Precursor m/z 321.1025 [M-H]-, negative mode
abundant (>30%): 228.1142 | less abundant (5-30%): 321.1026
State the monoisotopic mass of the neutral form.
322.1100
Proposed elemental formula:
C14H18N4O3S
Assign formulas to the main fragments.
228.1142 C13H14N3O-
Functional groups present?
amide, sulfonamide, benzene ring, indole, piperazine
Top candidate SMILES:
CNS(=O)(=O)N1CCN(C(=O)c2cccc3cc[nH]c23)CC1
Best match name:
4-(1H-indole-7-carbonyl)-N-methylpiperazine-1-sulfonamide
Instrument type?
Bruker timsTOF Pro 2
Energy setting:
20 eV
CCS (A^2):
166.6
